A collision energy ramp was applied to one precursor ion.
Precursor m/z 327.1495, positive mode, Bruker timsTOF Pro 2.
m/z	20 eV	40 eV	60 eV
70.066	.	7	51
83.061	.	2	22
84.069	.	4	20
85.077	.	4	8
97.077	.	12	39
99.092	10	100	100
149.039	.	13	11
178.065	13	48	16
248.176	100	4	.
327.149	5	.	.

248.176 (C14H22N3O+) is most intense at low collision energy but is overtaken by 99.092 (C5H11N2+) at high collision energy.
{"adduct": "[M+H]+", "formula": "C14H22N4O3S", "smiles": "Cc1cc(C)cc(NC(=O)CN2CCN(S(N)(=O)=O)CC2)c1", "name": "N-(3,5-dimethylphenyl)-2-(4-sulfamoylpiperazin-1-yl)acetamide"}
